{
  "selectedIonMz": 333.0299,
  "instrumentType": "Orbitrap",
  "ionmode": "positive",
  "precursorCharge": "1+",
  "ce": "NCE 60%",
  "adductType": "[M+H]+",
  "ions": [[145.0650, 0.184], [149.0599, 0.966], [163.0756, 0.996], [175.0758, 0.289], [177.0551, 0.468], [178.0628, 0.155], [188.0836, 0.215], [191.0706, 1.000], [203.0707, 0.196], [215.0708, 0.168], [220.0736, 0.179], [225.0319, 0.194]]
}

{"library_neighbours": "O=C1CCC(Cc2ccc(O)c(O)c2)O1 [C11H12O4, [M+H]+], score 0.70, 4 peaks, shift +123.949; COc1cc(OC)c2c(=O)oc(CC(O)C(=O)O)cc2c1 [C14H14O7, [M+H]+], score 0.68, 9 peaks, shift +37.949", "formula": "C14H14Cl2O5", "class": "Phenylpropanoids and polyketides > Isocoumarins and derivatives", "np_class": "Shikimates and Phenylpropanoids > Coumarins > Isocoumarins", "smiles": "COc1cc(OC)c2c(=O)oc(CC(O)C(Cl)Cl)cc2c1", "name": "3-(3,3-dichloro-2-hydroxypropyl)-6,8-dimethoxyisochromen-1-one", "reported_from": "Hamigera fusca"}
